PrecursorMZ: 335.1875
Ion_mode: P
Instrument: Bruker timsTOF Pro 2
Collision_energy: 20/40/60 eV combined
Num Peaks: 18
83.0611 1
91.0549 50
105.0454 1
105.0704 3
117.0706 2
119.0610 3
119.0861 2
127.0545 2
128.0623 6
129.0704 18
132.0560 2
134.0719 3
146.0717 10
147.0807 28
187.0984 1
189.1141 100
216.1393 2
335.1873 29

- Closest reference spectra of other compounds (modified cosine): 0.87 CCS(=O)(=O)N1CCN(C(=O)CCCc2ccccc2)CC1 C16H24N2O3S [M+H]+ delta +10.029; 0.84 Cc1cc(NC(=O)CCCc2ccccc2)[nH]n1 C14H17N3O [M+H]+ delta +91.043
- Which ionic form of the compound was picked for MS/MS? [M+H]+
- Which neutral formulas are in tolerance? C18H27N2O2P (-2.4 ppm), C20H22N4O (+2.6 ppm), C16H30O5S (-3.5 ppm), C14H24F2N4O3 (-4.3 ppm), C19H26O5 (+6.6 ppm); 31 CHNOPSFCl formulas within 10 ppm
- Which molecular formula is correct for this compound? C20H22N4O
- Annotate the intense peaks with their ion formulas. 189.1141 C10H13N4+, 147.0807 C10H11O+, 146.0717 C8H8N3+, 129.0704 C10H9+, 128.0623 C10H8+, 119.0610 C7H7N2+, 105.0704 C8H9+, 91.0549 C7H7+
- Diagnostic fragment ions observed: 91.0549 = benzyl/tropylium
- What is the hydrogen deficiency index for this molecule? 12
- Which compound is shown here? 5-[4-(4-phenylbutanoyl)piperazin-1-yl]pyridine-2-carbonitrile
- Which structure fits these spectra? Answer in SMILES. N#Cc1ccc(N2CCN(C(=O)CCCc3ccccc3)CC2)cn1
